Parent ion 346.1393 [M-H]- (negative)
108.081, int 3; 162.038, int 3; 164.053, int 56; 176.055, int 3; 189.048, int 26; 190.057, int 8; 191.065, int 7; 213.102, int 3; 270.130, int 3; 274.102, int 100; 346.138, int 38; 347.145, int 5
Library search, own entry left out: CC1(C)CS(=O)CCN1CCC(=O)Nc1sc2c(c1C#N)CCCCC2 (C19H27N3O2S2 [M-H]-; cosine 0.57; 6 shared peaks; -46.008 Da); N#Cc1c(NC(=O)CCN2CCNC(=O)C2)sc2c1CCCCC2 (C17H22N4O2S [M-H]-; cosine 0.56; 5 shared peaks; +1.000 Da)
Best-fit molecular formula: C18H22FN3OS
Give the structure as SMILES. N#Cc1c(NC(=O)CCN2CCC=C(F)C2)sc2c1CCCCC2
MS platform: Bruker timsTOF Pro 2
Energy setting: 40 eV
Collision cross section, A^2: 189.3
